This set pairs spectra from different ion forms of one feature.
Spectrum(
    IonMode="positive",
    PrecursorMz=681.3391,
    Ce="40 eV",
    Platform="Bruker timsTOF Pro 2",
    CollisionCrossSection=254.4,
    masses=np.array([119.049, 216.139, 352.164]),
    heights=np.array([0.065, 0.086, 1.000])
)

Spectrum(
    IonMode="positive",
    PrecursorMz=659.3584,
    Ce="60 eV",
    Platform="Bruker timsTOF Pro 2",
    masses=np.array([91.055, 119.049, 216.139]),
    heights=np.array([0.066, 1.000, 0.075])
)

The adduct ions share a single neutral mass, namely 329.1749 from 681.3391 as [2M+Na]+; 329.1756 from 659.3584 as [2M+H]+.
Formula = C18H23N3O3
Fragments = from the [2M+H]+ precursor, 216.139 C14H18NO+; 119.049 C8H7O+; 91.055 C7H7+
Smiles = N1(C(=O)c2cccc(C)c2)CCCCCC1c1noc(COC)n1
